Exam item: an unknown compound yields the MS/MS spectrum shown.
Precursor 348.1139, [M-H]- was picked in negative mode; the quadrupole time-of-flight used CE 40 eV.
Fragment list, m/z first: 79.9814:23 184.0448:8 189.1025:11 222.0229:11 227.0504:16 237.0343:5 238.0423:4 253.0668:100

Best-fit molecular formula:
C15H19N5O3S
Functional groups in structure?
amide, sulfonamide, benzene ring
Translate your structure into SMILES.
Cc1cc(C(=O)N2CCn3c(C)nnc3C2)cc(S(N)(=O)=O)c1C
